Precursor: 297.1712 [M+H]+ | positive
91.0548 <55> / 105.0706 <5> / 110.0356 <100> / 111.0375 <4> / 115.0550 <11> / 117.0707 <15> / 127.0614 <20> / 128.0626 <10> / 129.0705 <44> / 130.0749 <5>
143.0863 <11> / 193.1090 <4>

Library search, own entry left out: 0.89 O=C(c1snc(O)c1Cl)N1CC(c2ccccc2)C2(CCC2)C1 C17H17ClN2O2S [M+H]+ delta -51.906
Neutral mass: 296.1637
Proposed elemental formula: C17H20N4O
Enter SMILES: n1c(C(=O)N2C3CCC2CC(c2ccccc2)C3)ncn1C
Known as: (1R,3R,5S)-8-(1-methyl-1H-1,2,4-triazole-3-carbonyl)-3-phenyl-8-azabicyclo[3.2.1]octane
MS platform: Bruker timsTOF Pro 2
Collision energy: 40 eV
CCS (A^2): 170.6
